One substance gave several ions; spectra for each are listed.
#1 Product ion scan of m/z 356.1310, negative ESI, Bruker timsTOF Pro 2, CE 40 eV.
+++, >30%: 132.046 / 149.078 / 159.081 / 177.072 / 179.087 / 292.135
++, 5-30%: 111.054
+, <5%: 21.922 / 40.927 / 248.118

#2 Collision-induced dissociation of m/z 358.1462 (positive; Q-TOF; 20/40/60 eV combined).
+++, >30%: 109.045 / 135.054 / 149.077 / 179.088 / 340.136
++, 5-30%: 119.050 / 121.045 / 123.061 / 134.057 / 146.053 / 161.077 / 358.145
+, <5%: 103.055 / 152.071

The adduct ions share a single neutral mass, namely 357.1383 from 356.1310 as [M-H]-; 357.1389 from 358.1462 as [M+H]+.
FORMULA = C20H20FNO4
FRAGMENTS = from the [M+H]+ precursor, 340.136 C20H19FNO3+; 179.088 C11H12FO+; 161.077 C11H10F+; 149.077 C10H10F+; 109.045 C7H6F+
SMILES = O=C(O)c1cccc(CNC(=O)C2(c3cccc(F)c3)CCOCC2)c1
